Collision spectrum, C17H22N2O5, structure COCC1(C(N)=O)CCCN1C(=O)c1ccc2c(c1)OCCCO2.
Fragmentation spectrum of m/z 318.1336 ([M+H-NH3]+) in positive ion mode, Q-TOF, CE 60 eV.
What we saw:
peak_mz & INTENSITY (%) & Ion \\
121.0286 & 100 & C7H5O2+ \\
149.0238 & 98 & C8H5O3+ \\
177.0551 & 88 & C10H9O3+ \\
137.0238 & 68 & C7H5O3+ \\
107.0129 & 61 & C6H3O2+ \\
77.0386 & 35 & C6H5+ \\
93.0700 & 35 & C7H9+ \\
115.0546 & 25 & C9H7+ \\
